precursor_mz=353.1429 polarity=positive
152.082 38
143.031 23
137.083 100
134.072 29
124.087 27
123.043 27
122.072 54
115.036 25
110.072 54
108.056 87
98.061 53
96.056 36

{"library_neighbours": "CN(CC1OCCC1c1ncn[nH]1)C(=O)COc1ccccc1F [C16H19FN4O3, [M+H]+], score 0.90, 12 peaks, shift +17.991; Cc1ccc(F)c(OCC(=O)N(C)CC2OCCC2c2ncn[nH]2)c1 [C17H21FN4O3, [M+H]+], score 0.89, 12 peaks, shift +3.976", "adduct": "[M+H]+", "neutral_mass": "352.1347", "candidate_formulas": "C9H18F2N10OS (+0.7 ppm), C16H18F2N4O3 (+2.6 ppm), C11H19ClF2N8O (+5.1 ppm), C13H24F4O4S (+7.0 ppm); 74 CHNOPSFCl formulas within 10 ppm", "formula": "C16H18F2N4O3", "rdbe": "9", "groups": "amide; benzene ring; aryl fluoride", "name": "2-(2,4-difluorophenoxy)-N-methyl-N-{[(2S,3S)-3-(1H-1,2,4-triazol-5-yl)oxolan-2-yl]methyl}acetamide", "smiles": "C1(c2ncn[nH]2)CCOC1CN(C)C(=O)COc1ccc(F)cc1F", "instrument": "Bruker timsTOF Pro 2", "collision_energy": "60 eV", "ccs": "177.0"}
